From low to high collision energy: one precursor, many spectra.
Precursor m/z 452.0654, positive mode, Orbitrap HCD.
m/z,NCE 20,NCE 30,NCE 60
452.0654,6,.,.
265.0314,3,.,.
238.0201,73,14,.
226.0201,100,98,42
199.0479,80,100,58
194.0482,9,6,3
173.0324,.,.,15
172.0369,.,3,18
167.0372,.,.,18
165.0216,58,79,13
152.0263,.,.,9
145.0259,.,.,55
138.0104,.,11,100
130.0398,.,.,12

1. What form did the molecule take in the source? [M+H]+
2. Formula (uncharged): C18H13ClF3N7S
3. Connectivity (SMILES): c1cccc(-c2nnc(SCc3nnnn3-c3ccc(C(F)(F)F)cc3)n2C)c1Cl
